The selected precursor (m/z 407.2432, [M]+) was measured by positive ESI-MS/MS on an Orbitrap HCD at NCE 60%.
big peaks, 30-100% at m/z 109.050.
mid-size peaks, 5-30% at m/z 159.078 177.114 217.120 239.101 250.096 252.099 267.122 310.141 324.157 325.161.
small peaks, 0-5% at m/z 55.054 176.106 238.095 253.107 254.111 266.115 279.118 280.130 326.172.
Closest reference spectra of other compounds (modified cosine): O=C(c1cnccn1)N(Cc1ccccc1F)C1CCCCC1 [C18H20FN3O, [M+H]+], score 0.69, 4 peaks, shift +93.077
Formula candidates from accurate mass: C24H32F3NO (+0.4 ppm), C22H29N7O (+1.0 ppm), C21H33F4NO2 (-2.4 ppm), C14H33N9O3S (+2.6 ppm), C16H31F2N7O3 (-4.7 ppm); 24 CHNOPSFCl formulas within 5 ppm
Formula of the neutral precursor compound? C22H29N7O
Main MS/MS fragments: 326.172 C16H20N7O+, 324.157 C16H18N7O+, 310.141 C15H16N7O+, 280.130 C14H14N7+, 266.115 C13H12N7+, 252.099 C12H10N7+, 217.120 C10H13N6+, 176.106 C11H14NO+
What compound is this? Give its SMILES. N(c1nc(NC2CCCCC2)c2[nH]cnc2n1)c1ccc(N2CCOCC2)cc1C
